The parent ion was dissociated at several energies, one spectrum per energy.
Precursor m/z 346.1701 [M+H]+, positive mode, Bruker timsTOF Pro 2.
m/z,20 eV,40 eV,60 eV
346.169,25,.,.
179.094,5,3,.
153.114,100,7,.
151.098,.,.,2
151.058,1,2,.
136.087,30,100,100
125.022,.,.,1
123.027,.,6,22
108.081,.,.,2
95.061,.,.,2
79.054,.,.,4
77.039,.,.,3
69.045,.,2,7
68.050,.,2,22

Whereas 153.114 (C7H13N4+) is the most intense fragment under gentle conditions, 136.087 (C7H10N3+) prevails under harsh ones.
Fragment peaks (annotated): 153.114 C7H13N4+, 136.087 C7H10N3+, 123.027 C7H7S+, 68.050 C4H6N+. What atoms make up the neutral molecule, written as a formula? C17H23N5OS. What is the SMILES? Cc1ccc(SCCNC(=O)NC2CCCn3nc(C)nc32)cc1.
